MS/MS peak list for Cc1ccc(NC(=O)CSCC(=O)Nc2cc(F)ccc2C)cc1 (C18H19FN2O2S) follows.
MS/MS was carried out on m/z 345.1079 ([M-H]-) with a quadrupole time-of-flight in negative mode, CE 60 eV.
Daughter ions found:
M/Z	71.967	104.050	106.067	124.057	134.040	144.046	145.056	160.055	162.036	163.044
Abund	3	5	23	100	3	15	4	2	11	69
CCS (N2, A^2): 183.2
